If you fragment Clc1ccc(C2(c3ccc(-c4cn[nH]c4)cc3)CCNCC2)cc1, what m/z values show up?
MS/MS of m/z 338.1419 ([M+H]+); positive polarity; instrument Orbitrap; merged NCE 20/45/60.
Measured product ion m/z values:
[338.1419,100]
[197.1075,5]
[194.0732,26]
[171.0918,2]
[165.0467,3]
[145.0759,5]
[139.0308,3]
[137.0151,3]
[130.0775,2]
[125.0151,8]
[56.0493,34]
[42.0337,41]
